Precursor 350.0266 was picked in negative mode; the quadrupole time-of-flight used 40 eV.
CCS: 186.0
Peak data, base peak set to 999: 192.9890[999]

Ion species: [M-H]-
Possible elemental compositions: C16H14ClNO4S (+1.9 ppm), C11H14ClF4NO3S (+5.6 ppm), C11H18Cl2F2NO3P (-8.7 ppm); 116 CHNOPSFCl formulas within 10 ppm
Write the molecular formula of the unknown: C16H14ClNO4S
Can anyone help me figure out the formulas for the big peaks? 192.9890 C10H6ClS-
Detected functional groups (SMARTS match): carboxylic acid, amide, benzene ring, morpholine, thiophene, aryl chloride
Translate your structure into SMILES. O=C(O)C1CN(C(=O)c2ccc(-c3ccc(Cl)cc3)s2)CCO1
